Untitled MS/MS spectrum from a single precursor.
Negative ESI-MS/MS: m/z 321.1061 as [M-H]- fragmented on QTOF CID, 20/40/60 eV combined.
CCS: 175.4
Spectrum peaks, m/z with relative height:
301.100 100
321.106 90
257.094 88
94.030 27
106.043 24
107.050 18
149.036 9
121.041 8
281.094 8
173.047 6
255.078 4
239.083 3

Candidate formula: C16H16F2N2O3. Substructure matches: amide; phenol; benzene ring; pyridine. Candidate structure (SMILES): Cc1ccc(C(=O)NCc2cccc(OCC(F)F)n2)cc1O.
